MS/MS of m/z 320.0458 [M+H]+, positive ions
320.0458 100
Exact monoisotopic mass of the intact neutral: 319.0392. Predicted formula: C14H11Cl2N5. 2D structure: Clc1ccc(CNc2cc(-n3ccnc3)ncn2)c(Cl)c1. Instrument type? Orbitrap ID-X. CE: NCE 20%.
